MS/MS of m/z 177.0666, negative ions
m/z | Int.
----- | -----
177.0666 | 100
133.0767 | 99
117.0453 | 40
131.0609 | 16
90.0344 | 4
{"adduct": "[M-H]-", "formula": "C9H10N2O2", "fragments": "133.0767 C8H9N2-; 131.0609 C8H7N2-; 117.0453 C7H5N2-", "neutral_losses": "CO2 (carbon dioxide) to 133.0767; CH2O2 (formic acid (or H2O + CO)) to 131.0609", "smiles": "O=C(O)C1CCc2ncncc2C1", "instrument": "Orbitrap ID-X", "collision_energy": "merged NCE 20/30/60"}
